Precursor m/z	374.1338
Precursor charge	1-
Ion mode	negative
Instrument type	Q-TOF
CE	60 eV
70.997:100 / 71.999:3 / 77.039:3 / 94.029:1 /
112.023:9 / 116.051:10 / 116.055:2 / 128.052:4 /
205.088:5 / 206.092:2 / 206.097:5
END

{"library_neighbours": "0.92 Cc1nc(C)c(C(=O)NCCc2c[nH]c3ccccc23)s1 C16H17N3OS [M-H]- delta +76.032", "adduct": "[M-H]-", "formula": "C22H21N3OS", "precursor_ion": "C22H20N3OS-", "smiles": "Cc1nc(C)c(C(=O)NCC(c2ccccc2)c2c[nH]c3ccccc23)s1"}
